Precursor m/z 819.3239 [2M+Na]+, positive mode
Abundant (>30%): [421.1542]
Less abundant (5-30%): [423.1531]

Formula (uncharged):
C22H26N2O3S
Which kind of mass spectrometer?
Bruker timsTOF Pro 2
Collision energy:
40 eV
Collision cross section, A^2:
287.9
